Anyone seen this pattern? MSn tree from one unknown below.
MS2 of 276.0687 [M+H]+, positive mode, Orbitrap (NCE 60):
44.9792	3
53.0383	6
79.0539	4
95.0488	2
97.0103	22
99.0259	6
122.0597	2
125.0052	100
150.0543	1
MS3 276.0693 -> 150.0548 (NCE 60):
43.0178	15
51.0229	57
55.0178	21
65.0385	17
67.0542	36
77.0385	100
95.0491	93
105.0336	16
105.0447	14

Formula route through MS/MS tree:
C14H14NO3S+ -(C6H6OS)-> C8H8NO2+
What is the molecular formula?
C14H13NO3S
What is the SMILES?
Cc1cc(NC(=O)c2cscc2C)ccc1C(=O)O
